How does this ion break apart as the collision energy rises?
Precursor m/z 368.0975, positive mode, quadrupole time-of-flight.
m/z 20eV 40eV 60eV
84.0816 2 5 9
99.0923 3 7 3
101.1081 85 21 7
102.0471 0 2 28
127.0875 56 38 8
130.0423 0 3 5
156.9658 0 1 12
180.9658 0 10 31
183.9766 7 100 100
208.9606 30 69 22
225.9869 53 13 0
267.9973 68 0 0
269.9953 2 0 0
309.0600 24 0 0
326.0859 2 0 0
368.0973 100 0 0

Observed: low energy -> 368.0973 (C16H23BrN3O2+) base peak; high energy -> 183.9766 (C7H7BrN+) base peak.
- Note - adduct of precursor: [M+H]+
- Product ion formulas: 309.0600 C14H18BrN2O+; 267.9973 C11H11BrNO2+; 225.9869 C9H9BrNO+; 208.9606 C9H6BrO+; 183.9766 C7H7BrN+; 180.9658 C8H6Br+; 156.9658 C6H6Br+; 127.0875 C6H11N2O+
- What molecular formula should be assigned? C16H22BrN3O2
- Structural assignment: CC(=O)NC(CC(=O)N1CCNCC1C)c1ccc(Br)cc1
- Identified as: N-[1-(4-bromophenyl)-3-(2-methylpiperazin-1-yl)-3-oxopropyl]acetamide
